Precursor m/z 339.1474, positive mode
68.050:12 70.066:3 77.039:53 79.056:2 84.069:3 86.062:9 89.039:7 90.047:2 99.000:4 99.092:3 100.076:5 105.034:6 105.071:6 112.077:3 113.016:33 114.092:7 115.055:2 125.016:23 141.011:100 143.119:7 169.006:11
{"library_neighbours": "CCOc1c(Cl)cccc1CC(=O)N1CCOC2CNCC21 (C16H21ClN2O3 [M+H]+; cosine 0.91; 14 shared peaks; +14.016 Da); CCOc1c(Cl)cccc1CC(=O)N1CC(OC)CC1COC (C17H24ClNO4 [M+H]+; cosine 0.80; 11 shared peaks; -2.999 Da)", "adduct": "[M+H]+", "formula": "C17H23ClN2O3", "fragments": "141.011 C7H6ClO+, 125.016 C7H6Cl+, 113.016 C6H6Cl+, 77.039 C6H5+, 68.050 C4H6N+", "diagnostic_ions": "125.016 = chlorobenzyl, 77.039 = phenyl", "rdbe": "7", "name": "1-[(4aS,7aR)-4-methyl-octahydropyrrolo[3,4-b][1,4]oxazin-6-yl]-2-(3-chloro-2-ethoxyphenyl)ethan-1-one", "smiles": "CCOc1c(Cl)cccc1CC(=O)N1CC2OCCN(C)C2C1", "instrument": "Bruker timsTOF Pro 2", "collision_energy": "60 eV", "ccs": "173.8"}
